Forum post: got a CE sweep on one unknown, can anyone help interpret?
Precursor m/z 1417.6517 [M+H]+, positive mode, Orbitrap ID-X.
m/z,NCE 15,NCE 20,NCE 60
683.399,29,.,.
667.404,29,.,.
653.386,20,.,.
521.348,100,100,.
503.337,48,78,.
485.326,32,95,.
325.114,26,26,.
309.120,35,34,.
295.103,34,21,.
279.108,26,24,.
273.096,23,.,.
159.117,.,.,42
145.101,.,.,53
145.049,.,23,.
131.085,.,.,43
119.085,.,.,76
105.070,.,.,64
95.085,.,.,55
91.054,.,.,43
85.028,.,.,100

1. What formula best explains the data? C64H104O34
2. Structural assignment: CC1OC(OC2C(OC(=O)C34CCC(C)(C)CC3C3=CCC5C6(C)CC(O)C(OC7OC(COC8OC(COC9OC(CO)C(O)C(O)C9O)C(O)C(O)C8O)C(O)C(O)C7O)C(CO)(CO)C6CCC5(C)C3(C)CC4O)OCC(O)C2O)C(O)C(O)C1OC1OCC(O)C(O)C1O
3. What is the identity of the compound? Deapi-platycoside E
